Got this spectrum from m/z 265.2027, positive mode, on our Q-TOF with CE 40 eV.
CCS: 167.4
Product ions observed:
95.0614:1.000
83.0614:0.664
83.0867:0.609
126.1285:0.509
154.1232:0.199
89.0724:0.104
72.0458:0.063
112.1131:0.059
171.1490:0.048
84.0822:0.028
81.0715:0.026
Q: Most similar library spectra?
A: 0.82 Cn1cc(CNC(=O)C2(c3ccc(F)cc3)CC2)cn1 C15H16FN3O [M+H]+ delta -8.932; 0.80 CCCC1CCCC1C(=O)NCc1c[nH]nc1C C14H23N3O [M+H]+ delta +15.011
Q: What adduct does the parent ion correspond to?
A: [M+H]+
Q: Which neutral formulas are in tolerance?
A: C14H24N4O (+1.6 ppm), C11H25FN4O2 (-2.8 ppm), C12H29N2O2P (-4.7 ppm), C13H29ClN2O (-5.4 ppm), C7H21FN10 (+7.4 ppm); 6 CHNOPSFCl formulas within 10 ppm
Q: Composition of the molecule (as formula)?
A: C14H24N4O
Q: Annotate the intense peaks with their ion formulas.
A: 154.1232 C9H16NO+, 126.1285 C8H16N+, 112.1131 C7H14N+, 95.0614 C5H7N2+, 89.0724 C3H9N2O+, 83.0867 C6H11+, 83.0614 C4H7N2+, 72.0458 C3H6NO+
Q: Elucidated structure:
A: c1(CNC(=O)N(CC)C2CCCCC2)c[nH]nc1C
